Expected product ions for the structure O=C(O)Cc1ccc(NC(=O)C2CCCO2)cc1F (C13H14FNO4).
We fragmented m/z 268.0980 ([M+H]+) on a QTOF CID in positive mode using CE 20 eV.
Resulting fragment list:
major (>30%): [71.0502]
moderate (5-30%): [170.0619, 268.0992]
minor (<5%): [250.0889]
Ion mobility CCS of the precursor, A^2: 162.8
